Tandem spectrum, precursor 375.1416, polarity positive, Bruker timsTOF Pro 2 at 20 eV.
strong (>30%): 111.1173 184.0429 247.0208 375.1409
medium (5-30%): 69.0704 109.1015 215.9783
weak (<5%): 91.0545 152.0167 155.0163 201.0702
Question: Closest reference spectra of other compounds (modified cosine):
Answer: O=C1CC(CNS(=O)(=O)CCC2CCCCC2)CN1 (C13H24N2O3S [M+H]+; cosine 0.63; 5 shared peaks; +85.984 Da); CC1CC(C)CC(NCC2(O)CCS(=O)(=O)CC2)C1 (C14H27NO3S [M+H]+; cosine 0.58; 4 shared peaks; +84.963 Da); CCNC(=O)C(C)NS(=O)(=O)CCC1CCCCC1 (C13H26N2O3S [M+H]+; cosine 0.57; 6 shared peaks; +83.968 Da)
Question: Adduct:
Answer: [M+H]+
Question: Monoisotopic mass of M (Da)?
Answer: 374.1334
Question: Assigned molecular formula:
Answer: C16H26N2O4S2
Question: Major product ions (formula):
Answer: 247.0208 C8H11N2O3S2+; 215.9783 C7H6NO3S2+; 184.0429 C8H10NO2S+; 111.1173 C8H15+; 109.1015 C8H13+; 69.0704 C5H9+
Question: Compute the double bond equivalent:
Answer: 5
Question: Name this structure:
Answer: N-methyl-3-{[(1-methylcyclohexyl)methanesulfonamido]methyl}benzene-1-sulfonamide
Question: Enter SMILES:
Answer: CNS(=O)(=O)c1cccc(CNS(=O)(=O)CC2(C)CCCCC2)c1
